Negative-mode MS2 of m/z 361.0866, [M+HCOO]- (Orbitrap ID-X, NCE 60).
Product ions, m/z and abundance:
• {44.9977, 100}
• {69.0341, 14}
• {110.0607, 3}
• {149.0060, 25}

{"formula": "C16H16N2O3S", "rdbe": "10", "smiles": "c1(C)onc(C)c1CC(=O)NCc1cc(-c2ccco2)cs1"}
